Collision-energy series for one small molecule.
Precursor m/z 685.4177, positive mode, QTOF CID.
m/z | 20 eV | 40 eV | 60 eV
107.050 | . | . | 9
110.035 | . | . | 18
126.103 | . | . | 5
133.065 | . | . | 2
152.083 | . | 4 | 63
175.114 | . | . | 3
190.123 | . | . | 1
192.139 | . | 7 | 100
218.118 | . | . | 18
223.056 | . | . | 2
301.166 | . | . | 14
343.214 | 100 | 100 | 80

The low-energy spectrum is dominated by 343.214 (C19H27N4O2+), the high-energy spectrum by 192.139 (C12H18NO+).
ADDUCT: [2M+H]+
FRAGMENTS: 343.214 C19H27N4O2+; 301.166 C16H21N4O2+; 218.118 C13H16NO2+; 192.139 C12H18NO+; 152.083 C7H10N3O+; 110.035 C4H4N3O+
FORMULA: C19H26N4O2
SMILES: CC(C)n1cc(NC(=O)N2CCCCC2Cc2ccc(O)cc2)cn1
